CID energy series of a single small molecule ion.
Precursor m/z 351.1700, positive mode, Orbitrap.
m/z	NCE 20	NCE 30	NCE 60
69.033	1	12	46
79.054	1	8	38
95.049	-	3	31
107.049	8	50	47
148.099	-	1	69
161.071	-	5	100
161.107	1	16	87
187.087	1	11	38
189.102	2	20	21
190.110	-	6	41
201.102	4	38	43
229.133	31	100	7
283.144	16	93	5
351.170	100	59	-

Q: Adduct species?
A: [M+H]+
Q: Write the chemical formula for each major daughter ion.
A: 283.144 C17H19N2O2+, 229.133 C14H17N2O+, 201.102 C12H13N2O+, 190.110 C11H14N2O+, 189.102 C11H13N2O+, 187.087 C11H11N2O+, 161.107 C10H13N2+, 148.099 C9H12N2+
Q: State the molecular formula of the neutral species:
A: C21H22N2O3
Q: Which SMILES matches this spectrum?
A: O=C(COc1ccccc1)Nc1ccc2c(c1)N(C(=O)C1CC1)CCC2
